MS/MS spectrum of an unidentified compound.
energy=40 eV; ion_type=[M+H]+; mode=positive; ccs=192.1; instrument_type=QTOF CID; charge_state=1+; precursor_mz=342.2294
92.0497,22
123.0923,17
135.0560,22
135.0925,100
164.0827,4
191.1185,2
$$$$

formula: C19H27N5O
name: 1-tert-butyl-3-cyclopropyl-N-{[2-(dimethylamino)pyridin-3-yl]methyl}-1H-pyrazole-5-carboxamide
smiles: n1c(C2CC2)cc(C(=O)NCc2cccnc2N(C)C)n1C(C)(C)C
